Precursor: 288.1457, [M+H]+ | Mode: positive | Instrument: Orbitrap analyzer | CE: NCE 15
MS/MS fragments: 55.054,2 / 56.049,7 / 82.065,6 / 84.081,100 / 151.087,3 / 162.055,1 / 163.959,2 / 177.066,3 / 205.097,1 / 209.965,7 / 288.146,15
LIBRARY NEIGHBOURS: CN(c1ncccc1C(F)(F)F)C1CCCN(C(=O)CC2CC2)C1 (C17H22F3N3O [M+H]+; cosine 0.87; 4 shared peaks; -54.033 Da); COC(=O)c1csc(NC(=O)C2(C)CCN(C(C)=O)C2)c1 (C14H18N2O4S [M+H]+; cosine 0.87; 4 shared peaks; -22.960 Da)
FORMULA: C14H17N5O2
SMILES: c1(O)ccccc1NC(=O)c1cn(C2CCNCC2)nn1
